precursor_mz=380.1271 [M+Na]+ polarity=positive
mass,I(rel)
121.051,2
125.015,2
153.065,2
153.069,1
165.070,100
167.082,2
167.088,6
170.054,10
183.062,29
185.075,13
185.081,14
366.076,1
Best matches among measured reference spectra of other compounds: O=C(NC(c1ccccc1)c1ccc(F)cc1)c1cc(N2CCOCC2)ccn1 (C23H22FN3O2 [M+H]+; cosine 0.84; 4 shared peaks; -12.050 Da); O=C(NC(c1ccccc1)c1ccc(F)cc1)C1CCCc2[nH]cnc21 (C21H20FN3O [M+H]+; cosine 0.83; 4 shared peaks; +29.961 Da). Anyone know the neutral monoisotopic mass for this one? 357.1376. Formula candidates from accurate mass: C20H20FNO4 (+0.7 ppm), C13H17F2N7O3 (+5.0 ppm), C14H22F3NO6 (-5.7 ppm), C13H25FNO7P (+7.3 ppm), C15H26F3NOS2 (-8.2 ppm); 68 CHNOPSFCl formulas within 10 ppm. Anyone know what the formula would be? C20H20FNO4. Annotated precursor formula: C20H20FNNaO4+. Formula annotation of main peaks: 185.075 C13H10F+, 165.070 C13H9+. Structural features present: carboxylic acid; amide; benzene ring; aryl fluoride. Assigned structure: CC1CC(C(=O)NC(c2ccccc2)c2ccc(F)cc2)OC1C(=O)O. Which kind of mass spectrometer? Bruker timsTOF Pro 2. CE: 60 eV. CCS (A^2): 194.4.
